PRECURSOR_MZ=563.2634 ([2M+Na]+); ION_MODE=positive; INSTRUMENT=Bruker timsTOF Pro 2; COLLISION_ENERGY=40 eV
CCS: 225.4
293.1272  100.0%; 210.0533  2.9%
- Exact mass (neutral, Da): 270.1368
- What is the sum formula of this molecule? C16H18N2O2
- Assign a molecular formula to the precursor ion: C32H36N4NaO4+
- Major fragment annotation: 293.1272 C16H18N2NaO2+
- Write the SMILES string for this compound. Cc1ccc2cccc(C(=O)N3CCCC3CO)c2n1
